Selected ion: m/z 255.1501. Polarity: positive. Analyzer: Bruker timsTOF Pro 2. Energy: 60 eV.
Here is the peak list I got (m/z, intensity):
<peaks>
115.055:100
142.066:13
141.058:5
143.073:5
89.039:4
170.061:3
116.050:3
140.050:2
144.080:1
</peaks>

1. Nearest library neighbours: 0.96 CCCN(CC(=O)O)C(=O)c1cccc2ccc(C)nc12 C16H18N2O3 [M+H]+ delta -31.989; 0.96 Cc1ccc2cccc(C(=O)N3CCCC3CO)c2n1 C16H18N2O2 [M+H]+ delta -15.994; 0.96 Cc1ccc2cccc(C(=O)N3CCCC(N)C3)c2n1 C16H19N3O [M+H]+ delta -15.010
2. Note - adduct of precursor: [M+H]+
3. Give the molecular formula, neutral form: C16H18N2O
4. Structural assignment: Cc1c(C(=O)NC(C)C2CC2)cnc2ccccc12
